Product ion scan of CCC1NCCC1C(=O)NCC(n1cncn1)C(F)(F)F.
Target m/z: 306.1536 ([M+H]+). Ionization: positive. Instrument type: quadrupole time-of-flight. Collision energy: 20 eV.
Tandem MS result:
-----
249.097|1.000 (C9H12F3N4O+)
306.152|0.412 (C12H19F3N5O+)
250.095|0.204
160.059|0.130 (C7H8F2NO+)
181.070|0.055 (C5H8F3N4+)
-----
Collision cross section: 190.4
